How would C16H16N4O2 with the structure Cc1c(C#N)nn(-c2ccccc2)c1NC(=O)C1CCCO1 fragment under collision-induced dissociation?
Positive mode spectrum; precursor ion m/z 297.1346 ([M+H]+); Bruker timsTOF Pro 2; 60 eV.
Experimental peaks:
"71.0501","19"(C4H7O+) "77.0397","59"(C6H5+) "79.0300","6" "92.0502","8" "103.0549","16" "104.0495","9" "118.0658","13" "128.0502","31" "130.0658","62" "131.0622","6" "132.0689","20" "133.0640","5" "142.0529","6" "143.0601","8" "144.0565","7"(C8H6N3+) "145.0768","100" "155.0611","17"(C10H7N2+) "157.0647","11" "170.0721","5"(C10H8N3+) "182.0720","6"(C11H8N3+)
CCS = 170.5
